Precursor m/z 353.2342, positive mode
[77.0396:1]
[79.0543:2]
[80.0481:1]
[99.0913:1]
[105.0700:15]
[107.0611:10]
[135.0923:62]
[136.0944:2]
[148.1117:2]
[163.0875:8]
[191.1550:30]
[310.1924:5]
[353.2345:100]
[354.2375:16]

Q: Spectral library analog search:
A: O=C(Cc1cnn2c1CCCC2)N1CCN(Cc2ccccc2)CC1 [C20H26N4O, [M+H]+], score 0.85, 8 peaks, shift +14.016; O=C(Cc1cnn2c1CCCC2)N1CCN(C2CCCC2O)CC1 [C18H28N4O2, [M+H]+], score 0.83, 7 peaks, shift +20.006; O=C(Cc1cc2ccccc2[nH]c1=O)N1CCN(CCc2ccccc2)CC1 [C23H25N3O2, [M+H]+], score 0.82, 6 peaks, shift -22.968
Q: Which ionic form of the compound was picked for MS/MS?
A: [M+H]+
Q: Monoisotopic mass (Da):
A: 352.2263
Q: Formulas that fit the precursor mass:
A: C21H28N4O (+1.7 ppm), C19H33N2O2P (-3.0 ppm), C21H36S2 (+3.1 ppm), C20H32O5 (+5.5 ppm); 27 CHNOPSFCl formulas within 10 ppm
Q: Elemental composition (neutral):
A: C21H28N4O
Q: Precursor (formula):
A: C21H29N4O+
Q: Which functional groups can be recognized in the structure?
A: amide, tertiary amine, benzene ring, piperazine, pyrazole
Q: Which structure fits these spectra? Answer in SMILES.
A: O=C(Cc1cnn2c1CCCC2)N1CCN(CCc2ccccc2)CC1
Q: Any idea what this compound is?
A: 1-[4-(2-phenylethyl)piperazin-1-yl]-2-{4H,5H,6H,7H-pyrazolo[1,5-a]pyridin-3-yl}ethan-1-one
Q: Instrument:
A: Bruker timsTOF Pro 2
Q: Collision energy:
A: stepped 20/40/60 eV
Q: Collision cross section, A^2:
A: 197.2
